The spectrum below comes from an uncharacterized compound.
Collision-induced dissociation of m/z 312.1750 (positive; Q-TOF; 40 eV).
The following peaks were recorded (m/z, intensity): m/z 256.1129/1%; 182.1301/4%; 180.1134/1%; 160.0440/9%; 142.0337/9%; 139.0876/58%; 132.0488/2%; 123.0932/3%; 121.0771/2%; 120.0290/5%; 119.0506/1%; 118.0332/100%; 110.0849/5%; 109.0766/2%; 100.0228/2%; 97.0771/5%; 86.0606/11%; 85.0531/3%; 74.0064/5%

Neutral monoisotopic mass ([M+H]+): 312.1750 - 1.0073 = 311.1677 Da
10 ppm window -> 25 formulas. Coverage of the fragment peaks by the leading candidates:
C12H26FN3O3S -0.5 ppm, 64%
C13H30NO3PS -2.2 ppm, 58%
C15H25N3O2S +3.1 ppm, 98%
C8H22FN9OS +8.1 ppm, 94%
In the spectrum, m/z 160.0440 is attributed to C6H10NO2S+ from C15H25N3O2S, which C8H22FN9OS cannot reproduce.
Highest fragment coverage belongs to C15H25N3O2S, which deviates by +3.1 ppm and has RDBE 5.
Annotated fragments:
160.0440 C6H10NO2S+, loss of C9H16N2
142.0337 C6H8NOS+, loss of C9H18N2O
139.0876 C7H11N2O+, loss of C8H15NOS
118.0332 C4H8NOS+, loss of C11H18N2O
97.0771 C5H9N2+, loss of C10H17NO2S
86.0606 C4H8NO+, loss of C11H18N2OS
74.0064 C2H4NS+, loss of C13H22N2O2
Substructure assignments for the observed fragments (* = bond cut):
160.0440 *SCC(=O)N1CCOCC1*
142.0337 *N(*)C(=O)CSC(C)(C)C
139.0876 *OCC(*)c1c(C)n[nH]c1C
97.0771 *c1c(C)n[nH]c1C
Candidate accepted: c1(C2COCCN2C(=O)CSC(C)(C)C)c(C)n[nH]c1C, C15H25N3O2S.
